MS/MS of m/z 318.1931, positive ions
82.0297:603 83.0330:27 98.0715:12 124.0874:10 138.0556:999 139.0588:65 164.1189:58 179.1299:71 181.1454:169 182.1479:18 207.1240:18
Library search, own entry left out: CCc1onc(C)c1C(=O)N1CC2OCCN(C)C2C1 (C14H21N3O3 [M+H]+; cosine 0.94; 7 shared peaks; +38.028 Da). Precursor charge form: [M+H]+. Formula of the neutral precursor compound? C16H23N5O2. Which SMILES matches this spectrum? CCc1nc(C2CCN(C(=O)c3c(C)noc3CC)CC2)n[nH]1. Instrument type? Bruker timsTOF Pro 2. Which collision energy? 40 eV. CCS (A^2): 174.5.
